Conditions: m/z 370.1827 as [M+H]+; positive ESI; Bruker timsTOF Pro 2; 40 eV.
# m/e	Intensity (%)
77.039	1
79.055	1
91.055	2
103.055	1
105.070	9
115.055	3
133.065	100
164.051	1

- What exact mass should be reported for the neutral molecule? 369.1740
- Which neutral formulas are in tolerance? C17H28ClN5S (+0.1 ppm), C14H31N3O4S2 (-0.5 ppm), C22H24FNO3 (+3.8 ppm), C15H29F2N3OS2 (+9.2 ppm); 56 CHNOPSFCl formulas within 10 ppm
- Composition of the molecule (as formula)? C22H24FNO3
- Output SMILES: O=C(CC1OCCc2ccccc21)N(c1cccc(F)c1)C1CCOCC1
